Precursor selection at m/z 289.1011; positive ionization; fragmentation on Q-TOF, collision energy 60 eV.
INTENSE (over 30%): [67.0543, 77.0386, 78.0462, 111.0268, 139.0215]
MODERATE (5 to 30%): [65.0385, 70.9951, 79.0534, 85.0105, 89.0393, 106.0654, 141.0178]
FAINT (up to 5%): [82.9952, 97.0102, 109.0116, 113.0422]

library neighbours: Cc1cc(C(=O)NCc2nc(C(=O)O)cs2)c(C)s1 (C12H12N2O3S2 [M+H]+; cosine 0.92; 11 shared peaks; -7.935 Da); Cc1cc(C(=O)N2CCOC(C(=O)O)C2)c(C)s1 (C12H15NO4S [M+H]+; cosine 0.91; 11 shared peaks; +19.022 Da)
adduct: [M+H]+
formula: C15H16N2O2S
precursor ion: C15H17N2O2S+
fragments: 139.0215 C7H7OS+; 111.0268 C6H7S+; 77.0386 C6H5+
smiles: Cc1cc(C(=O)Nc2ccc(CC(N)=O)cc2)c(C)s1
